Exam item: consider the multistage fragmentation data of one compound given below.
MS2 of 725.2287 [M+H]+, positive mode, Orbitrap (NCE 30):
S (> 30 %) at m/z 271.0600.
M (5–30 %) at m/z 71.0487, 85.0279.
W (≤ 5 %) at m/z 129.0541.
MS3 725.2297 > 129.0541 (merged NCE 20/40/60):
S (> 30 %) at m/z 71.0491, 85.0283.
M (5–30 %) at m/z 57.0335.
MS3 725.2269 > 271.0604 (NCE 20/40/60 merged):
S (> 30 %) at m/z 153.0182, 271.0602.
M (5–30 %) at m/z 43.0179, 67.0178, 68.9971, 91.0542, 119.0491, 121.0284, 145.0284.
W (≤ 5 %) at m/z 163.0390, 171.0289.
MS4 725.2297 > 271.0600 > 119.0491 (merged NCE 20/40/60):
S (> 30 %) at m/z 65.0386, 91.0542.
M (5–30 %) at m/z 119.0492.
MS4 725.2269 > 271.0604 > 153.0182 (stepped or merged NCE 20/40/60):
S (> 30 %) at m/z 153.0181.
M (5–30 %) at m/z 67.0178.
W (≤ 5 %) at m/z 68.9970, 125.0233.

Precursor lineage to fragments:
C33H41O18+ -(C27H32O15)-> C6H9O3+
C33H41O18+ -(C18H30O13)-> C15H11O5+ -(C7H4O4)-> C8H7O+
C33H41O18+ -(C18H30O13)-> C15H11O5+ -(C8H6O)-> C7H5O4+
Formula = C33H40O18
Class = Flavonoids / Flavonoid glycosides
Smiles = CC1OC(OCC2OC(Oc3cc(O)c4c(=O)cc(-c5ccc(O)cc5)oc4c3)C(OC3OC(C)C(O)C(O)C3O)C(O)C2O)C(O)C(O)C1O
Name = Ligustroflavone
